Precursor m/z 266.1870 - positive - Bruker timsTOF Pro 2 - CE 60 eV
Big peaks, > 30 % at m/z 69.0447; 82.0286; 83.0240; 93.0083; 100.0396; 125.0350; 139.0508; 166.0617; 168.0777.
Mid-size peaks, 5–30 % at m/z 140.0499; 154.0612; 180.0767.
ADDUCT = [M+H]+
FORMULA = C14H23N3O2
SMILES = CCC1CCCN(c2nc(OC)cc(OC)n2)CC1
